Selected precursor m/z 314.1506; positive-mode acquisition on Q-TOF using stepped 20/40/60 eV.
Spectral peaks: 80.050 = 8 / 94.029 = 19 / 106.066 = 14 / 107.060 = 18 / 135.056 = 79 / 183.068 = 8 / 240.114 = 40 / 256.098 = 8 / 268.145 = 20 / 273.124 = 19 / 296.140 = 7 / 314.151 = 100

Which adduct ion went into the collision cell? [M+H]+. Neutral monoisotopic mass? 313.1426. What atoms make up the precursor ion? C17H20N3O3+. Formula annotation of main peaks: 268.145 C16H18N3O+, 240.114 C14H14N3O+, 135.056 C7H7N2O+. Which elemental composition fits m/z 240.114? C14H14N3O+. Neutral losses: CH2O2 (formic acid (or H2O + CO)) to 268.145; C3H6O2 (C3H6O2 (methyl acetate or propionic acid)) to 240.114. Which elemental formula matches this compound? C17H19N3O3. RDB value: 10. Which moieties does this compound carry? carboxylic acid; amide; benzene ring; pyrimidine. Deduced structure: Cc1ncc(C(=O)Nc2ccc(CC(C)C(=O)O)cc2)c(C)n1. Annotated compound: 3-[4-(2,4-dimethylpyrimidine-5-amido)phenyl]-2-methylpropanoic acid.
